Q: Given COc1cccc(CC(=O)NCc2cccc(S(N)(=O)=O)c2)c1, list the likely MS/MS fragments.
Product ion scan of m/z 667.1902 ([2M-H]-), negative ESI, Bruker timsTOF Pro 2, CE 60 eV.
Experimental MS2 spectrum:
211.0187	100
121.0654	12	C8H9O-
107.0502	6	C7H7O-
